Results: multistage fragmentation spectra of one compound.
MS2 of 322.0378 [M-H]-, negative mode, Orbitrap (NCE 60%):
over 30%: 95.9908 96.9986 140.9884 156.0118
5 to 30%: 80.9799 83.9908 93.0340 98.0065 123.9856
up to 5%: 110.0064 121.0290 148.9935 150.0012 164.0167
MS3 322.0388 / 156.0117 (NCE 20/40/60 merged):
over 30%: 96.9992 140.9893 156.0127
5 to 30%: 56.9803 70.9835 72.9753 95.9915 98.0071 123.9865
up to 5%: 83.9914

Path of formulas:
C14H12NO6S-, minus C8H6O4 gives C6H6NO2S-
Elemental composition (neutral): C14H13NO6S. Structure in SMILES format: COC(=O)c1sccc1NC(=O)C1C2C=CC(O2)C1C(=O)O.
